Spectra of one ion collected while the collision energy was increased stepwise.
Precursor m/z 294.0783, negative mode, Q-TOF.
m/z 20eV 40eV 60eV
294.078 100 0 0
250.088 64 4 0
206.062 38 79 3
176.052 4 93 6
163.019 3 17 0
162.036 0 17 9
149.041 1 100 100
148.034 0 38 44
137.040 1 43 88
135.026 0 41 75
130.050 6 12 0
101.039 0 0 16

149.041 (C9H6FO-) becomes the base peak at high energy, while 294.078 (C14H13FNO5-) holds that role at low energy.
{"adduct": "[M-H]-", "fragments": "250.088 C13H13FNO3-, 206.062 C11H9FNO2-, 176.052 C10H7FNO-, 162.036 C9H5FNO-, 149.041 C9H6FO-, 148.034 C9H5FO-, 137.040 C8H6FO-, 135.026 C8H4FO-", "formula": "C14H14FNO5", "smiles": "C(=O)(C1Cc2cc(F)ccc2O1)N1CCOC(C(=O)O)C1"}
